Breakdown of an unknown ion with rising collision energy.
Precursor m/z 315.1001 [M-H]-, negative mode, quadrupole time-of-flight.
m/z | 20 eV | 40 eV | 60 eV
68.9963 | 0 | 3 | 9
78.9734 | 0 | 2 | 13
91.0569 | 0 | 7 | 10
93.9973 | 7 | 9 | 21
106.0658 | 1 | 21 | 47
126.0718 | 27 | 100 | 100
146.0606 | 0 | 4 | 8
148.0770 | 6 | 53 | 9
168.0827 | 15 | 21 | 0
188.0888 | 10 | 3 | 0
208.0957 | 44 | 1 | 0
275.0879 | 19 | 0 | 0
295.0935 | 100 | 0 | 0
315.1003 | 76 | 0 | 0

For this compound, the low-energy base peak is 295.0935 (C11H17F2N2O3S-) and the high-energy base peak is 126.0718 (C7H9FN-).
- Which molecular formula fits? C11H19F3N2O3S
- Chemical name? N-{3-[2-methyl-3-(trifluoromethyl)piperidin-1-yl]-3-oxopropyl}methanesulfonamide
- Tentative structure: CC1C(C(F)(F)F)CCCN1C(=O)CCNS(C)(=O)=O
